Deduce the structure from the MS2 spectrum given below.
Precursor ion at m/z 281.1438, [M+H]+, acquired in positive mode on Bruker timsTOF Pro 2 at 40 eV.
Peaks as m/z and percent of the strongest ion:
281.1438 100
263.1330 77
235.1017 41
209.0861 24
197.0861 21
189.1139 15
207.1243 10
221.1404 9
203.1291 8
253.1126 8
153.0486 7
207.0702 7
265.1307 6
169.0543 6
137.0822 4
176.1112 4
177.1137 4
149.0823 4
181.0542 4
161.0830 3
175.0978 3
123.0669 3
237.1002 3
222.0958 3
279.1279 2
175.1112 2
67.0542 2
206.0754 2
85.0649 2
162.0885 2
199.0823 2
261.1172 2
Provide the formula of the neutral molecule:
C13H20N4OS
Can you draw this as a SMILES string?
C1CC(CO)N(c2cc(N3CCSCC3)ncn2)C1
